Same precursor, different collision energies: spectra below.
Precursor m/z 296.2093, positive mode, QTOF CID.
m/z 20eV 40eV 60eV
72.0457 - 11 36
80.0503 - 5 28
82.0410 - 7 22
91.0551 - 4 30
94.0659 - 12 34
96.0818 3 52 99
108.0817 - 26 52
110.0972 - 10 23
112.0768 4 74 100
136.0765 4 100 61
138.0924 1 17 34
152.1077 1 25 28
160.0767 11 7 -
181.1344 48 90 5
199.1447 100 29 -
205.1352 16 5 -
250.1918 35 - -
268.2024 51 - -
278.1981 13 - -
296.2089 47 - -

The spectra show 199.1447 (C10H19N2O2+) as the strongest signal at low energy, with 112.0768 (C6H10NO+) taking its place at high energy.
State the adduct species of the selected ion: [M+H]+
What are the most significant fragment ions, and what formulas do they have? 278.1981 C14H24N5O+, 199.1447 C10H19N2O2+, 181.1344 C10H17N2O+, 152.1077 C9H14NO+, 138.0924 C8H12NO+, 136.0765 C8H10NO+, 112.0768 C6H10NO+, 110.0972 C7H12N+
Molecular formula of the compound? C14H25N5O2
Predicted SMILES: CCn1nncc1CN1CCCC(O)(CC(=O)N(C)C)C1
